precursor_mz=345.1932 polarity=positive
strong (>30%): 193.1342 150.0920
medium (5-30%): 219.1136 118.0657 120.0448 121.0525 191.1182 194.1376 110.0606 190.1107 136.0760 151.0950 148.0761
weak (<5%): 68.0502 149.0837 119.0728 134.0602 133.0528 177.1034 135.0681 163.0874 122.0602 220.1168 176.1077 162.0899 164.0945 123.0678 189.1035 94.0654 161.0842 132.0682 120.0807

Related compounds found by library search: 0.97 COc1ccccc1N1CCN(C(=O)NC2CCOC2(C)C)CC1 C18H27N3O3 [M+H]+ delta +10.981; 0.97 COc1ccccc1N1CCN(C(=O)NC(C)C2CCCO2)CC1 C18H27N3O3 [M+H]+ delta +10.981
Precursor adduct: [M+H]+
Molecular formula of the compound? C18H24N4O3
Ion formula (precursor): C18H25N4O3+
Peak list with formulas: 219.1136 C12H15N2O2+, 193.1342 C11H17N2O+, 150.0920 C9H12NO+
Any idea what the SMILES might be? COc1ccccc1N1CCN(C(=O)NCc2c(C)noc2C)CC1
Which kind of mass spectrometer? Bruker timsTOF Pro 2
Energy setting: 40 eV
Collision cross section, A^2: 179.8
